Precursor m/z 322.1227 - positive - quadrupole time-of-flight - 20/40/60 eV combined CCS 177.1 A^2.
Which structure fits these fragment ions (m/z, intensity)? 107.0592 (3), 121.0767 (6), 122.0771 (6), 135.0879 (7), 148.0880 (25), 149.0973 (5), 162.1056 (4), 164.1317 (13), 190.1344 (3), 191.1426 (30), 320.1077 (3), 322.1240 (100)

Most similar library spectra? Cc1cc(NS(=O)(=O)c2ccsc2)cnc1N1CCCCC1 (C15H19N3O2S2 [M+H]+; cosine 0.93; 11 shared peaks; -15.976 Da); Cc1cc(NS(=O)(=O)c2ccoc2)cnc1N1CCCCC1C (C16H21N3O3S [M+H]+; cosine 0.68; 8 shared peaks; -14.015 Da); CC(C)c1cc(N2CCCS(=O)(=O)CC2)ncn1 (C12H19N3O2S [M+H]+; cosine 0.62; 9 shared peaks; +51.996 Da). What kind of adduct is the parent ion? [M+H]+. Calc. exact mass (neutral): 321.1147. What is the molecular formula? C15H19N3O3S. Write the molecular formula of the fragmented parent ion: C15H20N3O3S+. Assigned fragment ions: 164.1317 C10H16N2+; 148.0880 C8H10N3+; 121.0767 C7H9N2+. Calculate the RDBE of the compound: 8. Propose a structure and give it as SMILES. c1cc(S(=O)(=O)Nc2cnc(N3CCCCC3)c(C)c2)co1.
